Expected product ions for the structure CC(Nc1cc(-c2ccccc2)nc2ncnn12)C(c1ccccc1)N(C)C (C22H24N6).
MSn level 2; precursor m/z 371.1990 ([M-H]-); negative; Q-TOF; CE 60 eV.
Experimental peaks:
143.0632 9
168.0567 68
195.0650 35
209.0815 36
236.0948 100 C13H10N5-
236.1098 16
Ion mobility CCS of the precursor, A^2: 199.1
